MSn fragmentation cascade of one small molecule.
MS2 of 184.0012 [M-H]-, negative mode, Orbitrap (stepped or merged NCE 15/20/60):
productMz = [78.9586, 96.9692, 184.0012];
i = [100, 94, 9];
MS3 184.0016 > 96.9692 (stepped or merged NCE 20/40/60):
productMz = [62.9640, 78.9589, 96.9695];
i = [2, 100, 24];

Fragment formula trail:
C3H7NO6P- -(C3H5NO2)-> H2O4P-
FORMULA	C3H8NO6P
SMILES	O=C(O)C(N)COP(=O)(O)O
NAME	dl-O-Phosphoserine
REPORTED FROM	Escherichia coli, Homo sapiens, Caenorhabditis elegans, Arabidopsis thaliana
